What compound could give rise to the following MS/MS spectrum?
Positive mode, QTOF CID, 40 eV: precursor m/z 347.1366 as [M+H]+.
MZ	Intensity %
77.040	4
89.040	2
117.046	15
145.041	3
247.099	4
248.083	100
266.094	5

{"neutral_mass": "346.1291", "precursor_ion": "C17H15N8O+", "fragments": "248.083 C15H10N3O+, 247.099 C15H11N4+, 77.040 C6H5+", "diagnostic_ions": "77.040 = phenyl", "formula": "C17H14N8O", "rdbe": "15", "groups": "amide; benzene ring", "smiles": "O=C(NCc1nnn[nH]1)c1nc(-c2ccccc2)n(-c2ccccc2)n1", "name": "1,5-diphenyl-N-[(1H-1,2,3,4-tetrazol-5-yl)methyl]-1H-1,2,4-triazole-3-carboxamide"}
